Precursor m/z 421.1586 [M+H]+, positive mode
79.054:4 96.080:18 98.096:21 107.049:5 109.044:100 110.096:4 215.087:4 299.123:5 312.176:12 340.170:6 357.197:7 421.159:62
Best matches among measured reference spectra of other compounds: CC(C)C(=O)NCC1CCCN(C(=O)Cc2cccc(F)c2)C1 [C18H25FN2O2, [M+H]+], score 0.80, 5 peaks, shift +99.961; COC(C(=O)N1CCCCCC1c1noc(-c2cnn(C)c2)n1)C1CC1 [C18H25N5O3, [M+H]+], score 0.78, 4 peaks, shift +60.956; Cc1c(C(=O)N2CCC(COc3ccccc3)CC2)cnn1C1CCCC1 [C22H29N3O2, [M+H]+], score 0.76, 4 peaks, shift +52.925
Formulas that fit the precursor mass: C21H25FN2O4S (-1.4 ppm), C21H31ClF2S2 (-2.5 ppm), C20H28F3O2PS (+3.2 ppm), C25H17FN6 (+3.5 ppm); 94 CHNOPSFCl formulas within 5 ppm
Which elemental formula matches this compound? C21H25FN2O4S
Write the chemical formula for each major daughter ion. 299.123 C14H20FN2O2S+, 110.096 C7H12N+, 109.044 C7H6F+, 107.049 C7H7O+, 98.096 C6H12N+, 96.080 C6H10N+, 79.054 C6H7+
Can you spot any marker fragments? 109.044 = fluorobenzyl
Structural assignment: S(=O)(=O)(Cc1cccc(F)c1)NCC1CCN(C(=O)COc2ccccc2)CC1
Instrument: Orbitrap ID-X
Energy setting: merged NCE 20/30/60
